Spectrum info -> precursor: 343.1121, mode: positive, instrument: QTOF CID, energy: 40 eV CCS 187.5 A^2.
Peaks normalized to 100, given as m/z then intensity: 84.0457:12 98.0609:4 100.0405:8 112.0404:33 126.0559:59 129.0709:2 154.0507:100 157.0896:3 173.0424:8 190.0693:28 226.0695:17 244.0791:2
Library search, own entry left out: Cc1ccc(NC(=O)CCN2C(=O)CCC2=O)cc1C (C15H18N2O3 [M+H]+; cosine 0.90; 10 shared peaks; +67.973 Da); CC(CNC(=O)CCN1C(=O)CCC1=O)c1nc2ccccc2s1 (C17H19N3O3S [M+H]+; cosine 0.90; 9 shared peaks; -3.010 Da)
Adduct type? [M+H]+
Suggest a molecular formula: C18H18N2O3S
SMILES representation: Cc1ccsc1-c1cccc(NC(=O)CCN2C(=O)CCC2=O)c1
